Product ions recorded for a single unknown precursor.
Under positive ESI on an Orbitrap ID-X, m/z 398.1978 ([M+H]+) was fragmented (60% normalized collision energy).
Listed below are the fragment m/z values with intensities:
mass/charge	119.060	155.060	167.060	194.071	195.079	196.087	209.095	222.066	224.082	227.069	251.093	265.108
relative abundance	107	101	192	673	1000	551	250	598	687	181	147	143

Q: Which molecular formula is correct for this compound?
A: C24H23N5O
Q: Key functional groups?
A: amide; aniline nitrogen; benzene ring; pyridine; piperazine; imidazole
Q: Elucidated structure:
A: Cc1ccccc1N1CCN(C(=O)c2ccc(-n3cnc4ccccc43)nc2)CC1
